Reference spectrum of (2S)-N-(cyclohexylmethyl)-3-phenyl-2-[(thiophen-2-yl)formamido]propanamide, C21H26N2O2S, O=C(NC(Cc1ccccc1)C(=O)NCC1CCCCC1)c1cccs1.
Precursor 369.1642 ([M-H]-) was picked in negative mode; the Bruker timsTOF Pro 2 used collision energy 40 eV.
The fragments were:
DOMINANT (over 30%) at m/z 194.1063 [C10H14N2O2-].
INTERMEDIATE (5 to 30%) at m/z 242.1552 [C16H20NO-]	82.9964 [C4H3S-]	103.0551 [C8H7-]	126.0021 [C5H4NOS-].
MINOR (up to 5%) at m/z 131.0497 [C9H7O-]	97.0042.
Collision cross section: 192.2
